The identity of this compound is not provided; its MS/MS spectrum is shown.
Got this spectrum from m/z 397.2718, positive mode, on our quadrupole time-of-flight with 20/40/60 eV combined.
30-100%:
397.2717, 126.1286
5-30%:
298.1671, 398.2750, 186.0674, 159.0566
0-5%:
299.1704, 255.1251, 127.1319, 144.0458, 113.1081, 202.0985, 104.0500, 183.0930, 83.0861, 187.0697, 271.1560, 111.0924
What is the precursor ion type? [M+H]+. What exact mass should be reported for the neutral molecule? 396.2638. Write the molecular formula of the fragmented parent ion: C22H33N6O+. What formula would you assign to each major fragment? 298.1671 C16H20N5O+, 186.0674 C10H8N3O+, 126.1286 C8H16N+. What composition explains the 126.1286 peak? C8H16N+. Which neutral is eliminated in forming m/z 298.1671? C6H13N. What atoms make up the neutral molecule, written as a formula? C22H32N6O. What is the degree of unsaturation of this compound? 10. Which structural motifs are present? amide; tertiary amine; benzene ring; piperazine; pyrrolidine. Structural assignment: Cc1ccc(-n2cnnc2)c(C(=O)N2CCN(CCN3C(C)CCC3C)CC2)c1.
